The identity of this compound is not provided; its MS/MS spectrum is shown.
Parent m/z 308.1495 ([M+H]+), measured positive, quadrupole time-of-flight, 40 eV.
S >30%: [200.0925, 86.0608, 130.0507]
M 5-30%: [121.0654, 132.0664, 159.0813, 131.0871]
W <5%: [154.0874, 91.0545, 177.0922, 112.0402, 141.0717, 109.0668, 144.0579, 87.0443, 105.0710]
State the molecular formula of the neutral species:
C16H21NO5
Structure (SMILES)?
Cc1ccccc1OCCCC(=O)N1CCOCC1C(=O)O
